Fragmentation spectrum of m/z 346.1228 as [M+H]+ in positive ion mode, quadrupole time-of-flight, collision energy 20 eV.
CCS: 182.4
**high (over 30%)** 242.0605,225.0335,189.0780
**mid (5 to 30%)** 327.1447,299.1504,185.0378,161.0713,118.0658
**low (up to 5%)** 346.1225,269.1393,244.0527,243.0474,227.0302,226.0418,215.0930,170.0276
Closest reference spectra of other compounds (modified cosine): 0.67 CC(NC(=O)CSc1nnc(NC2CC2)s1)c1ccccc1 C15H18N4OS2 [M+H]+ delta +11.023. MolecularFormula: C17H19N3O3S. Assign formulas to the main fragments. 185.0378 C7H9N2O2S+; 161.0713 C9H9N2O+; 118.0658 C8H8N+. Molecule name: 2-phenyl-N-[(4-sulfamoylphenyl)methyl]azetidine-1-carboxamide. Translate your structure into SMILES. NS(=O)(=O)c1ccc(CNC(=O)N2CCC2c2ccccc2)cc1.
